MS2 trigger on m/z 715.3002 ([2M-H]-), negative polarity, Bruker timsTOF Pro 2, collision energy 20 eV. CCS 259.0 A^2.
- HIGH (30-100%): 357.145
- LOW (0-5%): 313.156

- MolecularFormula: C19H22N2O5
- Key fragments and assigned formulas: 357.145 C19H21N2O5-
- Moieties: carboxylic acid, amide, methoxy, benzene ring
- Structure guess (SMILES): COc1cc2c(cc1OC)C(CC(=O)O)N(C(=O)c1cccn1C)CC2
